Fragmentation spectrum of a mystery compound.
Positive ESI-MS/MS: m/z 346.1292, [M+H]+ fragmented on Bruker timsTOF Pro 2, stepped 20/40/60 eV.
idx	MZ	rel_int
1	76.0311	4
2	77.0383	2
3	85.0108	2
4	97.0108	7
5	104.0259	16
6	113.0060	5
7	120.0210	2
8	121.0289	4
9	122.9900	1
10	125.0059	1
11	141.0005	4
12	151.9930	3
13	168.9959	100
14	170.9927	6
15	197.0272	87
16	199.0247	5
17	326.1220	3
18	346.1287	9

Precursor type [M+H]+; M(neutral) = 346.1292 - 1.0073 = 345.1219 Da.
My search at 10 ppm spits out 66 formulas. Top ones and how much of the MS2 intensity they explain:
C11H19N7O4S 0.0 ppm, 97%
C16H19ClF3N3 -0.1 ppm, 95%
C16H21F2NO3S +2.6 ppm, 100%
No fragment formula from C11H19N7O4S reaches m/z 326.1220, yet C16H21F2NO3S explains it as C16H21FNO3S+.
On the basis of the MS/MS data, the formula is C16H21F2NO3S (+2.6 ppm; 6 rings and double bonds).
Key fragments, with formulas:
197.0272 C9H9O3S+, loss of C7H13F2N
168.9959 C7H5O3S+, loss of C9H17F2N
113.0060 C5H5OS+, loss of C11H17F2NO2
104.0259 C7H4O+, loss of C9H18F2NO2S
97.0108 C5H5S+, loss of C11H17F2NO3
Substructures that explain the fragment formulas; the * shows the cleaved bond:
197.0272 *C(=O)c1ccccc1S(=O)(=O)CC
168.9959 *C(=O)c1ccccc1S(*)(=O)=O
104.0259 *C(=O)c1ccccc1*
Spectrum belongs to N-(4,4-difluorocyclohexyl)-2-(ethanesulfonyl)-N-methylbenzamide (C16H21F2NO3S); structure given as CCS(=O)(=O)c1ccccc1C(=O)N(C)C1CCC(F)(F)CC1.
